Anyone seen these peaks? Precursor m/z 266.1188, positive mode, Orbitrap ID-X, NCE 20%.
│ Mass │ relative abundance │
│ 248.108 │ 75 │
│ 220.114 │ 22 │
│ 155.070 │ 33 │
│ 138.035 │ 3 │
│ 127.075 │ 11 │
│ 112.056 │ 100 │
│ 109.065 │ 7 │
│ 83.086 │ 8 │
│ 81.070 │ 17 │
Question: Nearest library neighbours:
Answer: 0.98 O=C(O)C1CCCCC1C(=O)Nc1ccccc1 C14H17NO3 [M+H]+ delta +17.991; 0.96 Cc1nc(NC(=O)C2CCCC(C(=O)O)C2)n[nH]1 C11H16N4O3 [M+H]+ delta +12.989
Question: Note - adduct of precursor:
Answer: [M+H]+
Question: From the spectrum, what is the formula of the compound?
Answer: C14H16FNO3
Question: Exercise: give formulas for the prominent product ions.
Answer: 248.108 C14H15FNO2+, 155.070 C8H11O3+, 112.056 C6H7FN+
Question: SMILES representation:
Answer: O=C(O)C1CCCCC1C(=O)Nc1ccccc1F
